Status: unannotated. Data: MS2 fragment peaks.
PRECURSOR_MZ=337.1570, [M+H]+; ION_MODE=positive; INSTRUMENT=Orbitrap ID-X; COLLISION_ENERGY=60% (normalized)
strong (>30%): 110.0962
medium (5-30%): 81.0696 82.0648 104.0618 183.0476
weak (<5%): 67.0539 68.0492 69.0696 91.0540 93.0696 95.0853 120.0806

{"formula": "C17H24N2O3S", "smiles": "CS(=O)(=O)c1ccccc1CCNC(=O)C12CCCC1NCC2"}
